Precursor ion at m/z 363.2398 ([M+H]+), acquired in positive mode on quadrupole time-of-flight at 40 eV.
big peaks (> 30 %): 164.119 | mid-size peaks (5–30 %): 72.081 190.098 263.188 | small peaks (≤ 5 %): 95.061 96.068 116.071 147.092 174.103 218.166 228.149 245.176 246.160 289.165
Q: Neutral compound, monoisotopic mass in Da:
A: 362.2318
Q: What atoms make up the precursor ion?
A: C19H31N4O3+
Q: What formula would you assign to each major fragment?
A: 263.188 C14H23N4O+; 246.160 C14H20N3O+; 218.166 C13H20N3+; 190.098 C10H12N3O+; 164.119 C9H14N3+; 72.081 C4H10N+
Q: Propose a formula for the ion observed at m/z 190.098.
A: C10H12N3O+
Q: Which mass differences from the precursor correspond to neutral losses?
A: C5H8O2 (a Boc group, as isobutene + CO2) to 263.188
Q: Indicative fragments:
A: 72.081 = valine immonium
Q: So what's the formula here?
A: C19H30N4O3
Q: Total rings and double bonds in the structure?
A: 7
Q: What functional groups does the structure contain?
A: amide, carbamate, pyridine, pyrrolidine
Q: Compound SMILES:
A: CC(C)C(NC(=O)OC(C)(C)C)C(=O)Nc1ccc(N2CCCC2)cn1
